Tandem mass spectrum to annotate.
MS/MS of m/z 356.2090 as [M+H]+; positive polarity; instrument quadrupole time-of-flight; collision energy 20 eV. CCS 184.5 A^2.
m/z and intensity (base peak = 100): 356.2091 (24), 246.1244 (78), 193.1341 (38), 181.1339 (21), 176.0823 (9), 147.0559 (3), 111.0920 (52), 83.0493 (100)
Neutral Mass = 355.2008
Precursor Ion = C19H26N5O2+
Formula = C19H25N5O2
Smiles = Cc1nn(C)c(C)c1C1OCCC1CNC(=O)c1cncnc1C1CC1
